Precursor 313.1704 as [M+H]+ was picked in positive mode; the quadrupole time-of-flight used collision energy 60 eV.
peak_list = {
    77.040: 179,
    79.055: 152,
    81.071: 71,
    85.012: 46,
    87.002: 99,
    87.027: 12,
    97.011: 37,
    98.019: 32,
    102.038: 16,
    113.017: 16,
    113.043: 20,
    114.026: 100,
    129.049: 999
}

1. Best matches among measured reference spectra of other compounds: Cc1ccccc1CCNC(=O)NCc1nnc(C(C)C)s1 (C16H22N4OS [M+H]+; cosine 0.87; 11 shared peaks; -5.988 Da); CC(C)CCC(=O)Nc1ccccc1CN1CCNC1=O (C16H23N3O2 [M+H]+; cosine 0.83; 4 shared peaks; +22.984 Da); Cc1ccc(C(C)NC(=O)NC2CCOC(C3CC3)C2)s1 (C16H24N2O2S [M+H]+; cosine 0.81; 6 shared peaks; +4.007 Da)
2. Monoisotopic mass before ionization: 312.1620
3. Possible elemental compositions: C13H29ClN2O2S (-2.3 ppm), C14H24N4O2S (+3.6 ppm), C16H22F2N2O2 (-5.8 ppm), C11H28N4O2S2 (-7.2 ppm); 29 CHNOPSFCl formulas within 10 ppm
4. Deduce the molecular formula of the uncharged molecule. C14H24N4O2S
5. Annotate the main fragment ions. 129.049 C5H9N2S+, 114.026 C4H6N2S+, 87.002 C2H3N2S+, 79.055 C6H7+, 77.040 C6H5+
6. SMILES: COCC1(CNC(=O)NCc2nnc(C(C)C)s2)CCC1
